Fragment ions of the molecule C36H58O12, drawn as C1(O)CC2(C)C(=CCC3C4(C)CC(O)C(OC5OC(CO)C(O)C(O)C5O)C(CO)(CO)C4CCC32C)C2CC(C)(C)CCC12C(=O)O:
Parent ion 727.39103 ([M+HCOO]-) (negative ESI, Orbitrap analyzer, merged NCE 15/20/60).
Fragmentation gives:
{"mz": 59.01322, "int": 100.0} C2H3O2-,
{"mz": 71.01324, "int": 57.0} C3H3O2-,
{"mz": 681.38710, "int": 39.8},
{"mz": 101.02372, "int": 39.6} C4H5O3-,
{"mz": 89.02374, "int": 35.6} C3H5O3-,
{"mz": 391.29926, "int": 33.5},
{"mz": 113.02370, "int": 24.2} C5H5O3-,
{"mz": 85.02897, "int": 15.7} C4H5O2-,
{"mz": 379.30028, "int": 13.9} C27H39O-,
{"mz": 119.03438, "int": 12.8} C4H7O4-,
{"mz": 407.29419, "int": 9.1} C28H39O2-
